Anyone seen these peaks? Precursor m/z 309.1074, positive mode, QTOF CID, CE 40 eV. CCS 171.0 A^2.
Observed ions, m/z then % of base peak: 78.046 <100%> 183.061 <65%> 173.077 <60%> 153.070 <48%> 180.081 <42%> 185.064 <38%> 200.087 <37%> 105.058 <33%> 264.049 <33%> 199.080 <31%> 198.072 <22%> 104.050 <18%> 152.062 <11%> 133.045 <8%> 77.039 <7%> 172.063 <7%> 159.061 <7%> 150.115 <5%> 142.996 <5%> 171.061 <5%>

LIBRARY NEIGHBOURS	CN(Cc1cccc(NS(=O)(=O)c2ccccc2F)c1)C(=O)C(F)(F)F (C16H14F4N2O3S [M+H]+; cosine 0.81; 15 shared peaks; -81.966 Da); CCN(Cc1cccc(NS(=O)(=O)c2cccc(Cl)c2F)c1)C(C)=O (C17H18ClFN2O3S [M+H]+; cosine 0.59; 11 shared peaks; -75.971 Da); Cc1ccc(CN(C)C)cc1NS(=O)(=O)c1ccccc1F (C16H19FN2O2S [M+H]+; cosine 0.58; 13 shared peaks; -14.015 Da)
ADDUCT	[M+H]+
NEUTRAL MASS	308.0995
FORMULA	C15H17FN2O2S
NEUTRAL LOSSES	C2H7N (dimethylamine or ethylamine) to 264.049
SMILES	CN(C)Cc1cccc(NS(=O)(=O)c2cccc(F)c2)c1
NAME	N-{3-[(dimethylamino)methyl]phenyl}-3-fluorobenzene-1-sulfonamide
